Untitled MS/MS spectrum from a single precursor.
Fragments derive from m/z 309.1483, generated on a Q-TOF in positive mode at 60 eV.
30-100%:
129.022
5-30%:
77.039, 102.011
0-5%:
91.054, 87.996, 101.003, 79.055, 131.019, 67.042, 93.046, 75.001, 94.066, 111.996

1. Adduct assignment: [M+H]+
2. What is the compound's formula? C15H21ClN4O
3. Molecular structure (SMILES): c1(CNC(=O)N2CC(C3CC3)C2C2CC2)nn(C)cc1Cl
